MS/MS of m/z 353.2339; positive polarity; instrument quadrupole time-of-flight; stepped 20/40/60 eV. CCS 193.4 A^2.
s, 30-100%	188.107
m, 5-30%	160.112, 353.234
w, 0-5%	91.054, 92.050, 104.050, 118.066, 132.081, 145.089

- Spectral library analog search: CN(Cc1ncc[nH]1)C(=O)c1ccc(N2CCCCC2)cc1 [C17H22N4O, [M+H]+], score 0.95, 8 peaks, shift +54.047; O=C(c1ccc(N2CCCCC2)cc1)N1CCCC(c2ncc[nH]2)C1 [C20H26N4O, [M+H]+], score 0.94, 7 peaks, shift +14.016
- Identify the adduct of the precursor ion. [M+H]+
- Write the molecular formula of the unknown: C21H28N4O
- Can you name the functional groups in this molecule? amide; aniline nitrogen; benzene ring; piperidine; pyrazole
- 2D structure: Cc1cc(C2CCCN(C(=O)c3ccc(N4CCCCC4)cc3)C2)[nH]n1
- Known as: 3-(3-methyl-1H-pyrazol-5-yl)-1-[4-(piperidin-1-yl)benzoyl]piperidine
